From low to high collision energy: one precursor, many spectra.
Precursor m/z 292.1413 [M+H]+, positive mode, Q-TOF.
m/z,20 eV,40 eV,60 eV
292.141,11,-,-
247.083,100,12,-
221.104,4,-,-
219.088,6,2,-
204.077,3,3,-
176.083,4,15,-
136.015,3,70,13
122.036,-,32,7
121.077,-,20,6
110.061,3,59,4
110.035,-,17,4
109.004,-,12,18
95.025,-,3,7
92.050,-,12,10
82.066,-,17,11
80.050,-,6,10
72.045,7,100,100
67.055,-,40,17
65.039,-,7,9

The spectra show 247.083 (C11H11N4O3+) as the strongest signal at low energy, with 72.045 (C3H6NO+) taking its place at high energy.
Q: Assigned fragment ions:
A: 247.083 C11H11N4O3+; 176.083 C9H10N3O+; 136.015 C5H2N3O2+; 122.036 C5H4N3O+; 121.077 C7H9N2+; 110.061 C6H8NO+; 110.035 C4H4N3O+; 92.050 C6H6N+
Q: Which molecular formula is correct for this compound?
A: C13H17N5O3
Q: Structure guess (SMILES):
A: CN(C)C(=O)N1CCC(c2nc(-c3cocn3)no2)CC1
